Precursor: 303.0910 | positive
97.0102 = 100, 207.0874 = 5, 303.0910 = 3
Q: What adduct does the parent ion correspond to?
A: [M+H]+
Q: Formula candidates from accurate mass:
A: C14H14N4O2S (-0.1 ppm), C8H13F3N4O5 (-0.3 ppm), C11H18ClF3N2S (+2.0 ppm), C9H18O11 (-3.9 ppm), C8H17Cl2FN6O (+4.1 ppm); 26 CHNOPSFCl formulas within 5 ppm
Q: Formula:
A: C14H14N4O2S
Q: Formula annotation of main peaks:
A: 207.0874 C9H11N4O2+; 97.0102 C5H5S+
Q: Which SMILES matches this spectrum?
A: Cn1c(=O)c2c(NCc3cccs3)ccnc2n(C)c1=O
Q: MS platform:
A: Orbitrap ID-X
Q: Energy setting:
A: NCE 45%
